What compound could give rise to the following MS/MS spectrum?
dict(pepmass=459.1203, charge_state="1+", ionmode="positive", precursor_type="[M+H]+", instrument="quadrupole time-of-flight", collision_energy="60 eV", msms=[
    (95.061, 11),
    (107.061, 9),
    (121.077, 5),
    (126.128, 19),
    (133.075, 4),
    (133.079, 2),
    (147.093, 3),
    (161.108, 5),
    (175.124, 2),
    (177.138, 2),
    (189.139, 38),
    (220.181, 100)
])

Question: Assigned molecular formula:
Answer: C22H24BrFN4O
Question: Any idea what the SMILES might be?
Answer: n1ccc(N2CCC(CCN(C)C(=O)c3cc4c(F)cc(Br)cc4[nH]3)CC2)cc1
